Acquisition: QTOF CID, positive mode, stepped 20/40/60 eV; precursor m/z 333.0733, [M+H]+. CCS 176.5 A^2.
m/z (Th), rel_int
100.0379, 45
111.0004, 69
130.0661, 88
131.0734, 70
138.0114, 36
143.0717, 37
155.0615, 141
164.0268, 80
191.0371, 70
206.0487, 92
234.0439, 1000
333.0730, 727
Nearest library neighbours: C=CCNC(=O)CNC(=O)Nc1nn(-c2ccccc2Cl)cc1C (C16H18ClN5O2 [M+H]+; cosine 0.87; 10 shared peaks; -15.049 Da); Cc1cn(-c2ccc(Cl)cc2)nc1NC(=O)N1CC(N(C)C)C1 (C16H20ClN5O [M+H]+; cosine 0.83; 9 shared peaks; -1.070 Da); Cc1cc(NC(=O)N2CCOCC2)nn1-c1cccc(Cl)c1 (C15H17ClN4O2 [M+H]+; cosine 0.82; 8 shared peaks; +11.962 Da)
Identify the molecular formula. C13H12ClF3N4O
Label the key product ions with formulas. 234.0439 C11H9ClN3O+, 191.0371 C10H8ClN2+, 100.0379 C2H5F3N+
Translate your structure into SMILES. Cc1cn(-c2ccc(Cl)cc2)nc1NC(=O)NCC(F)(F)F
